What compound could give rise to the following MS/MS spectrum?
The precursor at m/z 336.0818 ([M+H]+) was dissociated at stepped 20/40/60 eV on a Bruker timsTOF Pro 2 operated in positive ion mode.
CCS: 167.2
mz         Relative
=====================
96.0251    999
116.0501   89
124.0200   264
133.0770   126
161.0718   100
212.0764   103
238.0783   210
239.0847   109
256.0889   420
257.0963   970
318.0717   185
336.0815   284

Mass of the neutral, [M+H]+ basis: 336.0818 - 1.0073 = 335.0745 Da
88 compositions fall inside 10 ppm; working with C15H14FN3O3S (+1.6 ppm; RDBE 10).
Proposed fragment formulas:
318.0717 C15H13FN3O2S+, loss of water (H2O)
257.0963 C14H12FN3O+, loss of CH3O2S
256.0889 C14H11FN3O+, loss of CH4O2S
238.0783 C14H9FN3+, loss of CH6O3S
124.0200 C6H3FNO+, loss of C9H12N2O2S
96.0251 C5H3FN+, loss of C10H12N2O3S
Substructures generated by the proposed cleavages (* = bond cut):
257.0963 *N1CCc2c(NC(=O)c3ccc(F)cn3)cccc21
256.0889 *N1CCc2c(NC(=O)c3ccc(F)cn3)cccc21
124.0200 *C(=O)c1ccc(F)cn1
96.0251 *c1ccc(F)cn1
It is 5-fluoro-N-(1-methanesulfonyl-2,3-dihydro-1H-indol-4-yl)pyridine-2-carboxamide, C15H14FN3O3S; SMILES string CS(=O)(=O)N1CCc2c(NC(=O)c3ccc(F)cn3)cccc21.
